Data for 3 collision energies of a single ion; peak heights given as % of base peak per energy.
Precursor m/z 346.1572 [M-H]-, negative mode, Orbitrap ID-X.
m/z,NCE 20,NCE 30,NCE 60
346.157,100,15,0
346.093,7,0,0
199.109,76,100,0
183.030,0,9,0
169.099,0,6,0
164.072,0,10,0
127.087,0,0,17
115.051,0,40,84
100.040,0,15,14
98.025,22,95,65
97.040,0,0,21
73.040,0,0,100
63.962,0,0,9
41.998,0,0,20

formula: C18H22FN3O3
smiles: c1cc(F)cc2[nH]cc(CC(NC(C)=O)C(=O)N3CCC(CO)C3)c12
